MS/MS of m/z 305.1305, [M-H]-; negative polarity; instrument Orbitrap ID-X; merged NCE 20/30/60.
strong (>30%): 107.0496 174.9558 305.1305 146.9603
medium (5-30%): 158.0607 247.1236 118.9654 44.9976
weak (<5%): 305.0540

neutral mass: 306.1368
precursor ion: C19H17N2O2-
fragments: 247.1236 C17H15N2-, 107.0496 C7H7O-
formula: C19H18N2O2
rdbe: 12
groups: amide, benzene ring, pyridine
smiles: Cc1cccc(OCC(=O)Nc2cccc3nc(C)ccc23)c1
name: N-(2-methylquinolin-5-yl)-2-(m-tolyloxy)acetamide
